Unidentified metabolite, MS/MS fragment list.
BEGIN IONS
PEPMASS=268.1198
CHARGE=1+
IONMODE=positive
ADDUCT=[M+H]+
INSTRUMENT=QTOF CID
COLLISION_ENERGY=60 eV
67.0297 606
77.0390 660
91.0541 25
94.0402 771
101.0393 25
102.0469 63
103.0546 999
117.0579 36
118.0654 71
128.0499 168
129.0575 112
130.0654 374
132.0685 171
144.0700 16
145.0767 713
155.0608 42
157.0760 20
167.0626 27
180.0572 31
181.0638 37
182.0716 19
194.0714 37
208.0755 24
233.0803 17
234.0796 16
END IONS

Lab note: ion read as [M+H]+, so M = 268.1198 - 1.0073 = 267.1125 Da.
Note: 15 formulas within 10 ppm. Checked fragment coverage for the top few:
C6H15ClFN9 +0.8 ppm, 68%
C14H13N5O +1.9 ppm, 98%
C11H14FN5O2 -2.4 ppm, 97%
C12H18N3O2P -4.3 ppm, 97%
C13H18ClN3O -4.9 ppm, 93%
Tied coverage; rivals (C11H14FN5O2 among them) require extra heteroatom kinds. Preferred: C14H13N5O, +1.9 ppm, RDBE 11.
What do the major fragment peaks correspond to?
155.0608 C10H7N2+, loss of C4H7N3O
145.0767 C9H9N2+, loss of C5H5N3O
132.0685 C8H8N2+, loss of C6H6N3O
130.0654 C9H8N+, loss of C5H6N4O
129.0575 C9H7N+, loss of C5H7N4O
128.0499 C9H6N+, loss of C5H8N4O
118.0654 C8H8N+, loss of C6H6N4O
94.0402 C4H4N3+, loss of C10H10N2O
77.0390 C6H5+, loss of C8H9N5O; phenyl
Annotation: Cc1cc2cc(NC(=O)c3nccnc3N)ccc2[nH]1, C14H13N5O
